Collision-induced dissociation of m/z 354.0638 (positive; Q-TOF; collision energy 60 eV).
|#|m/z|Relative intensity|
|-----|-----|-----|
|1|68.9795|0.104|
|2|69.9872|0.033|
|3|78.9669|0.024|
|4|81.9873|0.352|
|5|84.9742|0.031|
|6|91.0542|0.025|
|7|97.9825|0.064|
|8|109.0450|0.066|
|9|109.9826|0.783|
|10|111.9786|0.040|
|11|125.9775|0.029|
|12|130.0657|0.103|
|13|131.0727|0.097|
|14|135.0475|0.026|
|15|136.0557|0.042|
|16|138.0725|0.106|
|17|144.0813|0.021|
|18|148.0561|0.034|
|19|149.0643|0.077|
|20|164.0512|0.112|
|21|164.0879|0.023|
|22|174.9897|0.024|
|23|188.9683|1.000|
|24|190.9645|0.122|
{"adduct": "[M+H]+", "formula": "C16H16FNO3S2", "fragments": "188.9683 C6H5O3S2+, 164.0512 C9H7FNO+, 138.0725 C8H9FN+, 109.9826 C5H2OS+, 81.9873 C4H2S+", "smiles": "Cc1ccc(F)c2c1CCCN2C(=O)c1csc(S(C)(=O)=O)c1"}
